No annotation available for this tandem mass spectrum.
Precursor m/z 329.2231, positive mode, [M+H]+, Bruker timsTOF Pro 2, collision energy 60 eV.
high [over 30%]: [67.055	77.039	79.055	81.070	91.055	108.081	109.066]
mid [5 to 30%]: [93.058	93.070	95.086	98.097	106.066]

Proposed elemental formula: C20H28N2O2. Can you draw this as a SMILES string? C1(NC(C)CC(=O)N(C)c2ccccc2)C2CCOC2C12CCC2.
